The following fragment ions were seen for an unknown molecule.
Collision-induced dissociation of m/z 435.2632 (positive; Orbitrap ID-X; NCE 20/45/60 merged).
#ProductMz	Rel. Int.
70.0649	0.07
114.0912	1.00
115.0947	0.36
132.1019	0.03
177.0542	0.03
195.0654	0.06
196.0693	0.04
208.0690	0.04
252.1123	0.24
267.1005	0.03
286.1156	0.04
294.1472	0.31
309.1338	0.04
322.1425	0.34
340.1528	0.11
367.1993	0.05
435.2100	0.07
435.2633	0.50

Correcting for [M+H]+, the parent compound comes out at 435.2632 - 1.0073 = 434.2559 Da.
My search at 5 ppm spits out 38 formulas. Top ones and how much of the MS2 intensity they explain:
C21H39ClN2O5 +2.7 ppm, 67%
C20H39N2O6P +3.1 ppm, 68%
C25H33F3N2O +3.3 ppm, 73%
C23H30N8O +3.8 ppm, 75%
C19H35FN4O6 +4.3 ppm, 73%
Preferred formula C23H30N8O -- +3.8 ppm, RDBE 13, strongest fragment support.
Explaining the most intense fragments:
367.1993 C18H23N8O+, loss of C5H8
322.1425 C16H16N7O+, loss of C7H15N
309.1338 C15H15N7O+, loss of C8H16N
294.1472 C15H16N7+, loss of C8H15NO
70.0649 C4H8N+, loss of C19H23N7O
Cleavage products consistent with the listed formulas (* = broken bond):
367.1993 *n1c(C(=O)N(C)C)cc2cnc(Nc3ccc(N4CCNCC4)cn3)nc21
322.1425 *C(=O)c1cc2cnc(Nc3ccc(N4CCNCC4)cn3)nc2n1*
294.1472 *c1cc2cnc(Nc3ccc(N4CCNCC4)cn3)nc2n1*
70.0649 *CCNCC*
Compound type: Organoheterocyclic compounds > Diazinanes > Piperazines
Structure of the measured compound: Ribociclib, C23H30N8O, c1nc(Nc2ncc3cc(C(=O)N(C)C)n(C4CCCC4)c3n2)ccc1N1CCNCC1.
